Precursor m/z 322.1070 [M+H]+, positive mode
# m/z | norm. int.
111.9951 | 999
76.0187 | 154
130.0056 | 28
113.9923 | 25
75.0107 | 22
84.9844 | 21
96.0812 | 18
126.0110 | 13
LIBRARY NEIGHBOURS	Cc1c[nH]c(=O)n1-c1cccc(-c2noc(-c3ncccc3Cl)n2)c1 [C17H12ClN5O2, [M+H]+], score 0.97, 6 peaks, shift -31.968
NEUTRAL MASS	321.0993
FORMULA	C14H16ClN5O2
FRAGMENTS	111.9951 C5H3ClN+; 76.0187 C5H2N+
GROUPS	amide, alcohol, pyridine, piperidine, aryl chloride
SMILES	O=C(c1ccc(Cl)cn1)N1CCCC(O)(Cn2ccnn2)C1
INSTRUMENT	Bruker timsTOF Pro 2
COLLISION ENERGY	60 eV
CCS	166.9
